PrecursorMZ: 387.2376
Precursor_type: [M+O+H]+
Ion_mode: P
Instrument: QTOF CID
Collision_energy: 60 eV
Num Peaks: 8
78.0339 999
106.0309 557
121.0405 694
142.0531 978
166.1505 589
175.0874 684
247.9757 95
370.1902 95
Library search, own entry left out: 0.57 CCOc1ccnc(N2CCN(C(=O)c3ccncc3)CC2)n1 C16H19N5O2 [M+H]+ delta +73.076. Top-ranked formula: C21H30N4O2. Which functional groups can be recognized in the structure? amide, tertiary amine, pyridine, pyrrolidine. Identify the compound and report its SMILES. O=C(NC1CCN(CC2CCCC2)C1)c1cccc(C(=O)N2CCCC2)n1. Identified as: N-[1-(cyclopentylmethyl)pyrrolidin-3-yl]-6-(pyrrolidine-1-carbonyl)pyridine-2-carboxamide.
